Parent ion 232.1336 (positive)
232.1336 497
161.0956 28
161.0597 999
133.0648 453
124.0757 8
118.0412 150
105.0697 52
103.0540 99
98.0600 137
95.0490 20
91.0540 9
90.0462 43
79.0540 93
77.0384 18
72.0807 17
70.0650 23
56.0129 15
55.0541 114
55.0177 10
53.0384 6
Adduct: [M+H]+
Formula: C14H17NO2
Neutral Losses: C4H9N (pyrrolidine) to 161.0597
Diagnostic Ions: 70.0650 = pyrrolinium (proline/pyrrolidine immonium)
Groups: amide, methoxy, benzene ring, pyrrolidine
Smiles: COc1ccc(C=CC(=O)N2CCCC2)cc1
Name: Piperlotine A
Instrument: Orbitrap ID-X
Collision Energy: stepped or merged NCE 20/30/60
